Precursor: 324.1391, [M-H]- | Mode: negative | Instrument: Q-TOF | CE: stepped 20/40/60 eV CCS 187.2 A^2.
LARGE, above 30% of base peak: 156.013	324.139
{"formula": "C15H23N3O3S", "fragments": "156.013 C6H6NO2S-", "groups": "ester; methoxy; tertiary amine; urea; piperidine; thiophene", "smiles": "COC(=O)c1csc(NC(=O)NCCN2CCC(C)CC2)c1"}
